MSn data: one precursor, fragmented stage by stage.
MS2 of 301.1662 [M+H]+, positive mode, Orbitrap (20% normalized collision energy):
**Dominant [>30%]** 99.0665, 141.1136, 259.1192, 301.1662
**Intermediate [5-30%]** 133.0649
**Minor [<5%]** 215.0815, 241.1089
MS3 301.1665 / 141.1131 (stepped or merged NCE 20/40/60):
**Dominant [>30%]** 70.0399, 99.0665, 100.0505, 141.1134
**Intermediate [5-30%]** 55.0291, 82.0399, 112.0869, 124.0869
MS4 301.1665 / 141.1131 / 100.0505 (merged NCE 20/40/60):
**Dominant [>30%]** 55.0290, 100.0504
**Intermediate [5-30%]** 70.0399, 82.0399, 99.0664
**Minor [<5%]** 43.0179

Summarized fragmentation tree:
C16H21N4O2+, minus C10H8O2 gives C6H13N4+
Question: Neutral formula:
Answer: C16H20N4O2
Question: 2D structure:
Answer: CC(C)n1cnnc1CNC(=O)C1CCOc2ccccc21
